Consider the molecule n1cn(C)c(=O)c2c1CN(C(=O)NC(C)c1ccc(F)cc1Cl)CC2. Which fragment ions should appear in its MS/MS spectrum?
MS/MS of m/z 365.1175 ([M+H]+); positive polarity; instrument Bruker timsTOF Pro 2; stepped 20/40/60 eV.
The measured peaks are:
s (>30%): 209.104 [C9H13N4O2+],192.078 [C9H10N3O2+],157.022 [C8H7ClF+]
m (5-30%): 166.099,149.072,137.016,121.045 [C8H6F+],102.047,101.039 [C8H5+],92.050
w (<5%): 108.045 [C6H6NO+]
